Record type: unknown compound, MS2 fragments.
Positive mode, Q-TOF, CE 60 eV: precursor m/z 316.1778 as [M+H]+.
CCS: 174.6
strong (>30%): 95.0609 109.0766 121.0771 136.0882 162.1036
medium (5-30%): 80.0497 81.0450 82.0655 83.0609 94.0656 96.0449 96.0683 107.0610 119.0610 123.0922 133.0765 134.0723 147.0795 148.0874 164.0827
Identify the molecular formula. C16H21N5O2
What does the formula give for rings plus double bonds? 9
Structure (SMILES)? CN1CC(NC(=O)COc2cccnc2)C(c2cncn2C)C1
